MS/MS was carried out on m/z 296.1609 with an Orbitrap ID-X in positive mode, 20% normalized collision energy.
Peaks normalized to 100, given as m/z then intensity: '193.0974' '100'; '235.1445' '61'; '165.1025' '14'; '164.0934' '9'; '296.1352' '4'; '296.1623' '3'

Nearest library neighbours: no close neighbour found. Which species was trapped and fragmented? [M+H]+. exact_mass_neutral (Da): 295.1532. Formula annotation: C14H21N3O4. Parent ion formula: C14H22N3O4+. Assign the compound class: Carboxylic acids and derivatives / Amino acids, peptides, and analogues. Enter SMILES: CC(CC12CCCN1C(=O)C1CCCN1C2=O)OC(N)=O. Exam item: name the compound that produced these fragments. 1-(5,10-dioxo-2,3,5a,6,7,8-hexahydro-1H-dipyrrolo[1,2-d:1',2'-f]pyrazin-10a-yl)propan-2-yl carbamate.
